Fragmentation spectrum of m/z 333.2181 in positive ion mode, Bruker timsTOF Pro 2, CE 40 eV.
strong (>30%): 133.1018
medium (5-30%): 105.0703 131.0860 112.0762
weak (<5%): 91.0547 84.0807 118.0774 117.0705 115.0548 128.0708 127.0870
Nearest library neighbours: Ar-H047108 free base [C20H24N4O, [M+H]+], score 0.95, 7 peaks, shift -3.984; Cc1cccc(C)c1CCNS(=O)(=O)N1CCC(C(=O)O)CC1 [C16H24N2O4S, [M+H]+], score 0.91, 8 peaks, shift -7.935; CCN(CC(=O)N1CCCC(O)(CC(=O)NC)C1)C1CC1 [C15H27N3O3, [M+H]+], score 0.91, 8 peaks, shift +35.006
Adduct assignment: [M+H]+
Exact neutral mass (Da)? 332.2100
Which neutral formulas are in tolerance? C19H28N2O3 (+2.5 ppm), C17H30F2N2S (+3.2 ppm), C19H28F4 (-5.7 ppm), C12H25FN8O2 (+7.1 ppm); 19 CHNOPSFCl formulas within 10 ppm
Elemental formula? C19H28N2O3
Exercise: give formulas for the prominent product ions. 133.1018 C10H13+, 131.0860 C10H11+, 105.0703 C8H9+
Any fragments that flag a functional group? 91.0547 = benzyl/tropylium, 84.0807 = tetrahydropyridinium (piperidine type)
Annotated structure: CCOC(=O)N1CCC(C(=O)NC(C)c2cc(C)ccc2C)CC1
So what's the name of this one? ethyl 4-{[1-(2,5-dimethylphenyl)ethyl]carbamoyl}piperidine-1-carboxylate
